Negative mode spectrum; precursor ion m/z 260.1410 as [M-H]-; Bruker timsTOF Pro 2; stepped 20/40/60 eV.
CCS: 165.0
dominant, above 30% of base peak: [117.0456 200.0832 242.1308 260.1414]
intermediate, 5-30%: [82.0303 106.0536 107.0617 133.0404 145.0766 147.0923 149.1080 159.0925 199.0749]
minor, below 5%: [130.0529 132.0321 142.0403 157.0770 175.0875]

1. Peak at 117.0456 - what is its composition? C7H5N2-
2. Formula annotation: C14H19N3O2
3. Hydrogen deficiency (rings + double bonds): 7
4. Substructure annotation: amide, lactam, aniline nitrogen, benzene ring
5. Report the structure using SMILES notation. CCCNc1ccccc1NC(=O)C1CCC(=O)N1
